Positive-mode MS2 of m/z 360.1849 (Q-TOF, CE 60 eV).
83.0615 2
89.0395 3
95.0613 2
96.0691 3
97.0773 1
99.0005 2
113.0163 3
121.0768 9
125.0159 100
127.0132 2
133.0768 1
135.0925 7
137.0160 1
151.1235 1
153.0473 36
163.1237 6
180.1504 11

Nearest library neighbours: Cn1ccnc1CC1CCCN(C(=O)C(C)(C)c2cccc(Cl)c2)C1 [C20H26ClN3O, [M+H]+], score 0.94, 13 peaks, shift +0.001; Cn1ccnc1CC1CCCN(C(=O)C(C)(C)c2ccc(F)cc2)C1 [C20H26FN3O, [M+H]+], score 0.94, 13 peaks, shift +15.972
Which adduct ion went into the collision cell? [M+H]+
Molecular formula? C20H26ClN3O
Do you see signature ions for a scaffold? 125.0159 = chlorobenzyl
Structural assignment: Cn1ccnc1CC1CCCN(C(=O)C(C)(C)c2ccc(Cl)cc2)C1
